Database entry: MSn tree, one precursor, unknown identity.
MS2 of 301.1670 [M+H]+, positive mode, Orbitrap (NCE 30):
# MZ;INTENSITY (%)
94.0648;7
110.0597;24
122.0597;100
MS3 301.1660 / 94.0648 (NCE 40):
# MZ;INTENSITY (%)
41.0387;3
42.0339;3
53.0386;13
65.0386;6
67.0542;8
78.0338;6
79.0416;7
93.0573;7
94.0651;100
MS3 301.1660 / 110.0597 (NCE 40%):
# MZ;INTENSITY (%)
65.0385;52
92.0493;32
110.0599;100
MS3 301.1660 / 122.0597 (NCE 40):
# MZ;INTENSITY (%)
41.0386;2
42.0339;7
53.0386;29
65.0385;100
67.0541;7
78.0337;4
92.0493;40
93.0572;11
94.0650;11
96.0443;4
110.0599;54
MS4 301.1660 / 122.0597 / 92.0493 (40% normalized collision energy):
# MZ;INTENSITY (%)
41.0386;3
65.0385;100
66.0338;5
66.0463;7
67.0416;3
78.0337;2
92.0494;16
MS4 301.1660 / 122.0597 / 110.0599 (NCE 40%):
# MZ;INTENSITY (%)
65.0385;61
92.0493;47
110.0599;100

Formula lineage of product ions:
C16H21N4O2+, minus C10H13N3O2 gives C6H8N+
C16H21N4O2+, minus C10H13N3O gives C6H8NO+
C16H21N4O2+, minus C9H13N3O gives C7H8NO+, minus CH2O gives C6H6N+
C16H21N4O2+, minus C9H13N3O gives C7H8NO+, minus C gives C6H8NO+
Q: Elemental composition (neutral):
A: C16H20N4O2
Q: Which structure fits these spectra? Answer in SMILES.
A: COc1ncccc1CN(C)C(=O)c1n[nH]c2c1CCCC2
Q: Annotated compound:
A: N-[(2-METHOXYPYRIDIN-3-YL)METHYL]-N-METHYL-4,5,6,7-TETRAHYDRO-1H-INDAZOLE-3-CARBOXAMIDE
